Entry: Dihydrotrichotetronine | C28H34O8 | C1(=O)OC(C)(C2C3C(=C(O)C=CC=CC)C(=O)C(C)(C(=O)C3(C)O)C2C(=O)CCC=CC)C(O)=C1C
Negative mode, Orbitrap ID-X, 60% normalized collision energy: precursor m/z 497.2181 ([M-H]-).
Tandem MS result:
- +++ (over 30%): 99.0448 [C5H7O2-]; 109.0655 [C7H9O-]; 127.0397 [C6H7O3-]; 135.0448 [C8H7O2-]; 249.1120 [C14H17O4-]
- ++ (5 to 30%): 71.0498 [C4H7O-]; 83.0498 [C5H7O-]; 111.0448 [C6H7O2-]; 121.0655 [C8H9O-]; 123.0447 [C7H7O2-]; 123.0811 [C8H11O-]; 135.0811 [C9H11O-]; 149.0604 [C9H9O2-]; 153.0553 [C8H9O3-]; 163.0760 [C10H11O2-]; 191.0707 [C11H11O3-]; 203.0706 [C12H11O3-]; 205.1223 [C13H17O2-]; 217.1227 [C14H17O2-]; 229.0856 [C14H13O3-]
